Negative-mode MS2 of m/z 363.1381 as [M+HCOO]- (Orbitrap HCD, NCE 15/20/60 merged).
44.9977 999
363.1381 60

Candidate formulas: C17H22N2O2S (-0.9 ppm), C15H16F2N6 (-1.7 ppm), C11H25Cl2FN4O (+3.0 ppm), C12H25F3N2S2 (-3.9 ppm), C18H23O3P (+4.5 ppm); 23 CHNOPSFCl formulas within 5 ppm. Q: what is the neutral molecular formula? C17H22N2O2S. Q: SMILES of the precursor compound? O=C(NCCC(CCO)c1cccs1)NCc1ccccc1.
